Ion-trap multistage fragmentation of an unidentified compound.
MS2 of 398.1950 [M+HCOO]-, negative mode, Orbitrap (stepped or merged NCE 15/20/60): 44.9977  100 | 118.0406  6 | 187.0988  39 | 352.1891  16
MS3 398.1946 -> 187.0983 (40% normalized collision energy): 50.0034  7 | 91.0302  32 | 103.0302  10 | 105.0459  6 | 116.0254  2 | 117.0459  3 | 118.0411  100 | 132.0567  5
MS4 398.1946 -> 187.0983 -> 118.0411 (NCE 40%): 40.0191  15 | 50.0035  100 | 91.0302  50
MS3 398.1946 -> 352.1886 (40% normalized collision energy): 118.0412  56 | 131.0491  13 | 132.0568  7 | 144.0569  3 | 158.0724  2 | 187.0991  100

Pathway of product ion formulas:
C19H24N7O3- -(C9H13N3O3)-> C10H11N4- -(C4H7N)-> C6H4N3-
C19H24N7O3- -(CH2O2)-> C18H22N7O-
formula	C18H23N7O
smiles	n1(C)ncc(C(C)NC(=O)N2CCN(c3ccc(C#N)cn3)CC2)c1C
